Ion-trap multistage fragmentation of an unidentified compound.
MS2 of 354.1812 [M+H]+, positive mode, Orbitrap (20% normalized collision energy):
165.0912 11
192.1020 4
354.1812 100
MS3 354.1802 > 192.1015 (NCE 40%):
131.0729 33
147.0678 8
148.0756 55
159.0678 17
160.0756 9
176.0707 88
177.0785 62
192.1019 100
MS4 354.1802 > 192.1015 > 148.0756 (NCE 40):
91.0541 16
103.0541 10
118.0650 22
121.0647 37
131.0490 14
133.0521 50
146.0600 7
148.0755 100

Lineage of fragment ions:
C20H24N3O3+ -(C9H10N2O)-> C11H14NO2+ -(C2H4O)-> C9H10NO+
Neutral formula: C20H23N3O3. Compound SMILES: c1c(C(=O)N2CCc3cc(OC)c(OC)cc3C2)nnc2c1CCCC2.
